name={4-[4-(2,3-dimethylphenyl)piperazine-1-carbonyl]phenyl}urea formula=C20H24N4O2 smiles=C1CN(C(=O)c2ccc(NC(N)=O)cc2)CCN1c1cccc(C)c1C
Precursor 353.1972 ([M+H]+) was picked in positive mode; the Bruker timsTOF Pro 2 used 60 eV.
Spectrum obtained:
tall: 120.0447 [C7H6NO+],92.0497 [C6H6N+]
medium: 146.0239 [C8H4NO2+],65.0388,90.0341 [C6H4N+],118.0289 [C7H4NO+]
CCS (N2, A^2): 195.5
